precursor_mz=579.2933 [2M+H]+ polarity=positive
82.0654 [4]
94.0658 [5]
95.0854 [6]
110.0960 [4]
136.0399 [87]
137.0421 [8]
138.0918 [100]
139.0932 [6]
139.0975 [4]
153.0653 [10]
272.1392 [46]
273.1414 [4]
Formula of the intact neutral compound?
C15H19N3O3
Formula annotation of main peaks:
138.0918 C8H12NO+; 136.0399 C7H6NO2+; 95.0854 C7H11+
Number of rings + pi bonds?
8
Compound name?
6-methyl-2-oxo-N-{6-oxo-5-azaspiro[3.5]nonan-9-yl}-1,2-dihydropyridine-3-carboxamide
SMILES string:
Cc1ccc(C(=O)NC2CCC(=O)NC23CCC3)c(=O)[nH]1
Instrument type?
Bruker timsTOF Pro 2
Which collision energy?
60 eV
Collision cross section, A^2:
226.9
